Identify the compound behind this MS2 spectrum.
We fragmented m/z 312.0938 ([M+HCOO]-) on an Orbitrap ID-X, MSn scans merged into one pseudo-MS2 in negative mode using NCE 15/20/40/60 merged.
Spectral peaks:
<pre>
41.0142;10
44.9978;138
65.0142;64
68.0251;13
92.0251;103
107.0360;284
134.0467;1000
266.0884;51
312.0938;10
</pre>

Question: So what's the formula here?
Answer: C10H13N5O4
Question: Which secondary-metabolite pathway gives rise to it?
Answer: Carbohydrates; Nucleosides
Question: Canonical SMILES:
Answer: C(O)C1OC(n2cnc3c(N)ncnc32)C(O)C1O
Question: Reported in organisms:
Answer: Crocus sativus, Ophiocordyceps sinensis and others
